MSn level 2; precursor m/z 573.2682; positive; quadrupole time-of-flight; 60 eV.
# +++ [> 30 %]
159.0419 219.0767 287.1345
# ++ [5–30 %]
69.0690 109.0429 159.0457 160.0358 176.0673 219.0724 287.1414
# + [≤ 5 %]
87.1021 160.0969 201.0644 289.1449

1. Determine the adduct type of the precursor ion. [2M+H]+
2. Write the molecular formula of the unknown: C14H17F3N2O
3. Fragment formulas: 219.0724 C12H9F2N2+, 176.0673 C8H9F3N+, 159.0419 C8H6F3+
4. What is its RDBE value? 6
5. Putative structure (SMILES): O=C(NCc1ccc(C(F)(F)F)cc1)NC1CCCC1
